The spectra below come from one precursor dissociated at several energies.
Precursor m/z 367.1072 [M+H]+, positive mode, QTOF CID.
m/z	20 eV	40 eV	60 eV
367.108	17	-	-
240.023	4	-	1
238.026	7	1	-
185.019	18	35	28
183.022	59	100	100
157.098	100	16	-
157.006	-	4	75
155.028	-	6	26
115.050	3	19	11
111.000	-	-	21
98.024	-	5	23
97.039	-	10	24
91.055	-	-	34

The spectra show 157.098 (C7H13N2O2+) as the strongest signal at low energy, with 183.022 (C9H8ClO2+) taking its place at high energy.
1. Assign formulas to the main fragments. 183.022 C9H8ClO2+; 157.098 C7H13N2O2+; 157.006 C7H6ClO2+; 155.028 C8H8ClO+; 115.050 C4H7N2O2+; 111.000 C6H4Cl+; 98.024 C4H4NO2+; 97.039 C4H5N2O+
2. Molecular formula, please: C17H19ClN2O5
3. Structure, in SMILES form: CC(C)N1C(=O)CC(NC(=O)Cc2cc(Cl)c3c(c2)OCCO3)C1=O
